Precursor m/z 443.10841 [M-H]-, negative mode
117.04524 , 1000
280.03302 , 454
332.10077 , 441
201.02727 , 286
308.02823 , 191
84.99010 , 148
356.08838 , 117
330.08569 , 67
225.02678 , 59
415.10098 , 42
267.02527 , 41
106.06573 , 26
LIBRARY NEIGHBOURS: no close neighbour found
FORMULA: C20H15F3N6O3
FRAGMENTS: 84.99010 CF3O-
SMILES: CN(C(=O)Cn1cnc2c(nnn2-c2ccc(OC(F)(F)F)cc2)c1=O)c1ccccc1
INSTRUMENT: Orbitrap ID-X
COLLISION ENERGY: NCE 30
